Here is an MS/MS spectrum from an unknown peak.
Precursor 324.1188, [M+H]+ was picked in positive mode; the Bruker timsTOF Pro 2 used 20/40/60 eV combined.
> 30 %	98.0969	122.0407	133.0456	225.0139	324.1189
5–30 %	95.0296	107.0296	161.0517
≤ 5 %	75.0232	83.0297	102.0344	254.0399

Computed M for [M+H]+: 324.1188 - 1.0073 = 323.1115
Taking C15H18FN3O2S from the 57 candidates at 10 ppm (+3.6 ppm error, RDBE 8).
The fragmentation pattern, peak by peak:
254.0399 C10H9FN3O2S+, loss of C5H10
225.0139 C9H6FN2O2S+, loss of C6H13N
161.0517 C9H6FN2+, loss of C6H13NO2S
98.0969 C6H12N+, loss of C9H7FN2O2S
95.0296 C6H4F+, loss of C9H15N3O2S
Everything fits CCC1CCN(S(=O)(=O)c2cnn(-c3ccccc3F)c2)C1, a C15H18FN3O2S molecule.
